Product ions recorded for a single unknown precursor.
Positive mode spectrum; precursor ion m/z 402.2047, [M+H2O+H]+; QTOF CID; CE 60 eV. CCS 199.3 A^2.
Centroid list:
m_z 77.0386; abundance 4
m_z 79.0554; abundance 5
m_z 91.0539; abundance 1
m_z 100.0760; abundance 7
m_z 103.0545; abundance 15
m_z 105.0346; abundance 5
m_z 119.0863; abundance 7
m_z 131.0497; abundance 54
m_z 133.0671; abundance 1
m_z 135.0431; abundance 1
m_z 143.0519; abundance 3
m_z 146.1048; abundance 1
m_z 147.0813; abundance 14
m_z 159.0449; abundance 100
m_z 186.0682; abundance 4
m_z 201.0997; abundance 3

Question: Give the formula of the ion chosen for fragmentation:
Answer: C21H28N3O5+
Question: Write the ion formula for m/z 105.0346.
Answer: C7H5O+
Question: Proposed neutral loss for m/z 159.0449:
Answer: C11H21N3O3
Question: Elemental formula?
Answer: C21H25N3O4
Question: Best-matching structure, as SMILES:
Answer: CCOc1ccc2c(c1)C(NC(=O)c1c[nH]c(C(=O)N3CCCC3)c1)CCO2
